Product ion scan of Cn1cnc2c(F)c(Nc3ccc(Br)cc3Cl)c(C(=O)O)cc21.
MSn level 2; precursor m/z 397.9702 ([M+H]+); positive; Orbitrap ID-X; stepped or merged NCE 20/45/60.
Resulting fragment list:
strong (>30%): 149.051 397.970
medium (5-30%): 125.002 150.059 176.910 203.921 225.070 286.018 301.041 338.956 344.990 353.980
